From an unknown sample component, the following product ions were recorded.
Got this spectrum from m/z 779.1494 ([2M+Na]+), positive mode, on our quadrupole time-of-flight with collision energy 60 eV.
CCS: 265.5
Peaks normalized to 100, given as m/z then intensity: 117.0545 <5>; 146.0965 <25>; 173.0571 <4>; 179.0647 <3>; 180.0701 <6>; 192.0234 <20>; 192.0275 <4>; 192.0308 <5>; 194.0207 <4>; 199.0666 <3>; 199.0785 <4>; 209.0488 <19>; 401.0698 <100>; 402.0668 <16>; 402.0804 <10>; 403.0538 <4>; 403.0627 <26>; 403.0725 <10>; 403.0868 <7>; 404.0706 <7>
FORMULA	C18H19ClN2O3S
SMILES	CC1Cc2ccccc2N1CC(=O)Nc1cc(S(C)(=O)=O)ccc1Cl
NAME	N-(2-chloro-5-methanesulfonylphenyl)-2-(2-methyl-2,3-dihydro-1H-indol-1-yl)acetamide
